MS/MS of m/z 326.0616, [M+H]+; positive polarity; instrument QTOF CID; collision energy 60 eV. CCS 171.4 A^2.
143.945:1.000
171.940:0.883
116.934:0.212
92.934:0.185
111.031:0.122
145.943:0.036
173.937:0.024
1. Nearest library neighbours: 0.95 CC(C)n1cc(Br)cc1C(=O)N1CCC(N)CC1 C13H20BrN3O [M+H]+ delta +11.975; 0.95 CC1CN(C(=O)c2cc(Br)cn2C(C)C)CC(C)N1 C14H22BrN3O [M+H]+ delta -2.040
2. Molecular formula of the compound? C12H16BrN5O
3. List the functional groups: amide; aryl bromide
4. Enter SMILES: CCn1cnnc1NC(=O)c1cc(Br)cn1C(C)C
